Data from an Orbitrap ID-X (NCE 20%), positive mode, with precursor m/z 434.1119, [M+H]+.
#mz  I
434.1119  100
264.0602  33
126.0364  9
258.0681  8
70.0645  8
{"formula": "C16H21F2N5O3S2", "fragments": "70.0645 C4H8N+", "groups": "amide, sulfonamide, pyrrolidine, pyrazole, thiazole", "smiles": "Cc1nc(CCNC(=O)C2CCCN2S(=O)(=O)c2cnn(C(F)F)c2C)cs1", "name": "1-{[1-(DIFLUOROMETHYL)-5-METHYL-1H-PYRAZOL-4-YL]SULFONYL}-N-[2-(2-METHYL-1,3-THIAZOL-4-YL)ETHYL]PROLINAMIDE"}
